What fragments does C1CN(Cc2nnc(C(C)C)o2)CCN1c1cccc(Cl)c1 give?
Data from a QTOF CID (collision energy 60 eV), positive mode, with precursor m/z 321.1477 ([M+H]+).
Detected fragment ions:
70.065;258 [C4H8N+]  111.000;569 [C6H4Cl+]  130.065;146 [C9H8N+]  131.073;81 [C9H9N+]  138.011;999 [C7H5ClN+]  166.043;292 [C9H9ClN+]  179.038;94 [C9H8ClN2+]  194.061;191
